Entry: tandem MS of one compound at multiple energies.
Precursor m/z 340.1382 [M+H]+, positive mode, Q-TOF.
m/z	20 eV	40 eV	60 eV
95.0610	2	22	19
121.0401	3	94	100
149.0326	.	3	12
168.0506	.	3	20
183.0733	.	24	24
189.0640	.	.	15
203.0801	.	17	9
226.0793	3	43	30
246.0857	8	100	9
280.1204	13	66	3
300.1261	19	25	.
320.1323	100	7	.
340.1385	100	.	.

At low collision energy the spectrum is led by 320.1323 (C15H16F2N5O+); at high energy, 121.0401 (C6H5N2O+) takes over.
{"formula": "C15H16F3N5O", "smiles": "O=C(NCC1CCc2nc(C(F)(F)F)cn2C1)Nc1cccnc1"}
